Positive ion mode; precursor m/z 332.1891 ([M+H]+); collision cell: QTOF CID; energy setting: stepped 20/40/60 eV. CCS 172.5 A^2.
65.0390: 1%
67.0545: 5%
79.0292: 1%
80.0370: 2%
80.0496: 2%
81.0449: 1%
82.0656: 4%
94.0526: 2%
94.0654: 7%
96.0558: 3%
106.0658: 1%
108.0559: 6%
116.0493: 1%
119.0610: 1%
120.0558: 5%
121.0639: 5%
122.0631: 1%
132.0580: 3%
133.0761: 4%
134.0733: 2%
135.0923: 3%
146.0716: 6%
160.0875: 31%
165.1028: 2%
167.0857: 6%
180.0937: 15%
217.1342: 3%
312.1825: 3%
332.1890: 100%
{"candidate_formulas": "C16H29NO4S (+0.3 ppm), C15H27FN3O2P (-2.0 ppm), C17H22FN5O (+3.0 ppm), C13H27F2NO6 (+3.6 ppm), C16H30ClN3S (-9.3 ppm); 23 CHNOPSFCl formulas within 10 ppm", "formula": "C17H22FN5O", "smiles": "CN(CC1CC(F)CN1c1ccncn1)C(=O)C1(C#N)CCCC1"}
